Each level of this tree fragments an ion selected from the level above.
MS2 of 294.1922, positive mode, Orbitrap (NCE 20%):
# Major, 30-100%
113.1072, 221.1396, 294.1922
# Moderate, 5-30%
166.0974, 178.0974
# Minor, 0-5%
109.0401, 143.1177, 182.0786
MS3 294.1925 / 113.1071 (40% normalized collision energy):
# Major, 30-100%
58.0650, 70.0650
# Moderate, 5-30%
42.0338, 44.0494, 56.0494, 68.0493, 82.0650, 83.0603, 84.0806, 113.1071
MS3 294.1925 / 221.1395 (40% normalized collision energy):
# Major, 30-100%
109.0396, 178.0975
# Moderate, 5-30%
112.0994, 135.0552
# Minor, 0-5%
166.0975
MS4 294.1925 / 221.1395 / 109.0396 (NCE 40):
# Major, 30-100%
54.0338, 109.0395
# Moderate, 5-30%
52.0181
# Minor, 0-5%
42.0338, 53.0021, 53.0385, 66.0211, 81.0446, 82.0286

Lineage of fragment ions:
C14H24N5O2+, minus C8H11N3O2 gives C6H13N2+
C14H24N5O2+, minus C3H7NO gives C11H17N4O+, minus C6H12N2 gives C5H5N2O+
ADDUCT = [M+H]+
FORMULA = C14H23N5O2
SMILES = CCNC(=O)CN1CCCN(C(=O)c2ccnn2C)CC1
